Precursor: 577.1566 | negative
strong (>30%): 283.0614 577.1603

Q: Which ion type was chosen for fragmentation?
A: [M-H]-
Q: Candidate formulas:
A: C27H30O14 (+0.6 ppm), C20H33Cl2N10O2PS (+2.7 ppm), C18H28Cl2F4N10O3 (-3.5 ppm), C16H29F2N8O11P (-3.9 ppm); 394 CHNOPSFCl formulas within 5 ppm
Q: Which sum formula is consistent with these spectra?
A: C27H30O14
Q: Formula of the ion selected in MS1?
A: C27H29O14-
Q: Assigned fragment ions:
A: 283.0614 C16H11O5-
Q: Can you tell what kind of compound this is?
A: Phenylpropanoids and polyketides > Flavonoids
Q: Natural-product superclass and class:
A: Shikimates and Phenylpropanoids > Flavonoids
Q: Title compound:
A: Yuankanin
Q: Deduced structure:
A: C1(O)C(OCC2OC(Oc3cc(OC)cc4oc(-c5ccc(O)cc5)cc(=O)c34)C(O)C(O)C2O)OCC(O)C1O
Q: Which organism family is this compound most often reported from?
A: Thymelaeaceae
Q: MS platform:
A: Orbitrap ID-X
Q: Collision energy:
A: 20% (normalized)
